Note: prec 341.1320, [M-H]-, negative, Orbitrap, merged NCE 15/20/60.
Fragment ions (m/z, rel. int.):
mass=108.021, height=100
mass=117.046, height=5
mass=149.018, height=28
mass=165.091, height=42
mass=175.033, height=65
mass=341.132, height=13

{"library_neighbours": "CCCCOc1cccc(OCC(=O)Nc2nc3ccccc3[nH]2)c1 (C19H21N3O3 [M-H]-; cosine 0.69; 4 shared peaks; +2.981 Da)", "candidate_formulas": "C21H23ClO2 (+1.8 ppm), C19H22N2O2S (-2.7 ppm), C13H27ClN2O4S (+3.7 ppm), C11H20F6N2O3 (+4.3 ppm); 34 CHNOPSFCl formulas within 5 ppm", "formula": "C19H22N2O2S", "precursor_ion": "C19H21N2O2S-", "fragments": "175.033 C9H7N2S-, 165.091 C10H13O2-, 149.018 C7H5N2S-, 117.046 C7H5N2-, 108.021 C6H4O2-", "smiles": "CCC(C)Oc1ccc(OCCSc2nc3ccccc3[nH]2)cc1", "name": "4-(2-benzimidazol-2-ylthioethoxy)-1-(methylpropoxy)benzene"}
